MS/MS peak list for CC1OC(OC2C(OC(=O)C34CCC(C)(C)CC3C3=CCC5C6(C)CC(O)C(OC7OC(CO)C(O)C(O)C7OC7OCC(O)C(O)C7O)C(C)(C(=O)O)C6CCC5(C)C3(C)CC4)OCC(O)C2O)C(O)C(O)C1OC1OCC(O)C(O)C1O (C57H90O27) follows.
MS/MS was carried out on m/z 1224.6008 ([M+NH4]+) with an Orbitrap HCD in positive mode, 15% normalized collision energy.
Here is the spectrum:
peak_list = {279.1077: (1.00, "C11H19O8+"), 457.3310: 0.25, 265.0919: (0.23, "C10H17O8+"), 243.0862: (0.22, "C11H15O6+"), 411.1506: (0.17, "C16H27O12+"), 111.0438: 0.16, 225.0764: 0.16, 97.0281: (0.14, "C5H5O2+")}
